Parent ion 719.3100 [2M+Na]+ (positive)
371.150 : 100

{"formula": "C17H21FN4O3", "instrument": "Bruker timsTOF Pro 2", "collision_energy": "20 eV", "ccs": "266.1"}
